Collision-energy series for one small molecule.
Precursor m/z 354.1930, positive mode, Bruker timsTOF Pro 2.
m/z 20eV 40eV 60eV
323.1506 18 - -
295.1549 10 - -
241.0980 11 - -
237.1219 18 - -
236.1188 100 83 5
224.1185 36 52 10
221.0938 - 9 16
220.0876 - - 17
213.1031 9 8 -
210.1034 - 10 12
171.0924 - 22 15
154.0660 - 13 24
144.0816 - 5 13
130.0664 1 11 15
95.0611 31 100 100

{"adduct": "[M+H]+", "fragments": "323.1506 C18H19N4O2+; 241.0980 C14H13N2O2+; 224.1185 C14H14N3+; 210.1034 C13H12N3+; 171.0924 C11H11N2+; 154.0660 C11H8N+; 144.0816 C10H10N+; 130.0664 C9H8N+", "formula": "C19H23N5O2", "smiles": "CC(=O)NC(Cc1c[nH]c2ccccc12)C(=O)N(C)Cc1cnn(C)c1"}
